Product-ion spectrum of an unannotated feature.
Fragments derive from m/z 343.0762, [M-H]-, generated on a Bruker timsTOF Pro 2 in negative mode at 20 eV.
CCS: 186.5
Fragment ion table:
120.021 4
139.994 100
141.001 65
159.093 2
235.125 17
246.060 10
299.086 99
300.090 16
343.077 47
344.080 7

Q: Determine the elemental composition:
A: C17H16N2O4S
Q: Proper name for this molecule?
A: 4-[(2-cyanoethyl)(4-methylphenyl)sulfamoyl]benzoic acid
Q: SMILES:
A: Cc1ccc(N(CCC#N)S(=O)(=O)c2ccc(C(=O)O)cc2)cc1
